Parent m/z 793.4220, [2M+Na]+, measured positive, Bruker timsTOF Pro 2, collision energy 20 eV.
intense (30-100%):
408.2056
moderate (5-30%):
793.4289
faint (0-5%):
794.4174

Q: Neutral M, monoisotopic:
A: 385.2166
Q: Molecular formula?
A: C22H28FN3O2
Q: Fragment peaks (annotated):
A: 408.2056 C22H28FN3NaO2+
